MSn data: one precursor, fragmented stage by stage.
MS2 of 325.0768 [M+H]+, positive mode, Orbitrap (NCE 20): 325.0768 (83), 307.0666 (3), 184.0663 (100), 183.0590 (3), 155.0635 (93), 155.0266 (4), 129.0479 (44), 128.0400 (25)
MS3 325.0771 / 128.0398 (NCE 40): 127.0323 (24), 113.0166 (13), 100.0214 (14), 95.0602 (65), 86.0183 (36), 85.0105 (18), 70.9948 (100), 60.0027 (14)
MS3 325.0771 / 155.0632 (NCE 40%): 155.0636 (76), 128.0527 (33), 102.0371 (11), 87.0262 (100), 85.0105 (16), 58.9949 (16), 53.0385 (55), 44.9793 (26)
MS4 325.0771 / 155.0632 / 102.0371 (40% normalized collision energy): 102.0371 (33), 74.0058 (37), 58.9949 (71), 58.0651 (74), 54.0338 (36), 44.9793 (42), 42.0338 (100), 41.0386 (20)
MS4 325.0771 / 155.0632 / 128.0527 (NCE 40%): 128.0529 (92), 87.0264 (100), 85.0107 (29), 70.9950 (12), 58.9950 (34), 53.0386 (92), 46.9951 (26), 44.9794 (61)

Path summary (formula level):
C15H18ClN2O2S+, minus C10H10ClO2 gives C5H8N2S+
C15H18ClN2O2S+, minus C8H7ClO2 gives C7H11N2S+, minus C3H3N gives C4H8NS+
C15H18ClN2O2S+, minus C8H7ClO2 gives C7H11N2S+, minus CHN gives C6H10NS+
1. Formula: C15H17ClN2O2S
2. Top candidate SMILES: c1c(Cl)ccc(OC(C)C(=O)Nc2nc(C)c(C)s2)c1C
